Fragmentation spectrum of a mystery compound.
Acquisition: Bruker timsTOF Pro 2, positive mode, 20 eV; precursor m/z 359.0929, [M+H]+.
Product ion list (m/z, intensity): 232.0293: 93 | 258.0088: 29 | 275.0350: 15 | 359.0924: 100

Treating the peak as [M+H]+ leaves a neutral of 359.0929 - 1.0073 = 358.0856 Da.
formula_candidates=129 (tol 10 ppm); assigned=C16H20Cl2N2O3; error=+1.5 ppm; rdbe=7
Peak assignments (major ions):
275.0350 C11H13Cl2N2O2+, loss of C5H8O
258.0088 C11H10Cl2NO2+, loss of C5H11NO
232.0293 C10H12Cl2NO+, loss of C6H9NO2
Likely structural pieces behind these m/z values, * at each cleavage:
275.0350 *NC(=O)N1CCOC(c2ccc(Cl)c(Cl)c2)C1
258.0088 *C(=O)N1CCOC(c2ccc(Cl)c(Cl)c2)C1
232.0293 *N1CCOC(c2ccc(Cl)c(Cl)c2)C1
Spectrum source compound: O=C(NC1CCOCC1)N1CCOC(c2ccc(Cl)c(Cl)c2)C1, C16H20Cl2N2O3.
